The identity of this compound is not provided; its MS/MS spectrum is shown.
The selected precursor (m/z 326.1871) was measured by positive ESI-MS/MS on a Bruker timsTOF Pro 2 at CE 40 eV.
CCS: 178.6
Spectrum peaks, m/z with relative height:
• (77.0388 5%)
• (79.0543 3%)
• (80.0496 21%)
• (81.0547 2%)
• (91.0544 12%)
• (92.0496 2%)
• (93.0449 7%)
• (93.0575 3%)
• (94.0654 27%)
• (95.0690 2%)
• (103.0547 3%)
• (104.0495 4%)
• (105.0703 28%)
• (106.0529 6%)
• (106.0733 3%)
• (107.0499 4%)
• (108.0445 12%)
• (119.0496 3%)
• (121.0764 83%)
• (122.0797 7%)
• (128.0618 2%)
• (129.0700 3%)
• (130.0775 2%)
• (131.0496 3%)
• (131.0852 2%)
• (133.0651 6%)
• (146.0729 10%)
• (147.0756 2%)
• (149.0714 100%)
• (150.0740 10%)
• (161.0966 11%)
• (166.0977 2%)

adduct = [M+H]+
formula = C19H23N3O2
name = 3-cyclopropyl-N-{[1-(2-methoxyphenyl)cyclopropyl]methyl}-1-methyl-1H-pyrazole-4-carboxamide
smiles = C1CC1c1nn(C)cc1C(=O)NCC1(c2ccccc2OC)CC1
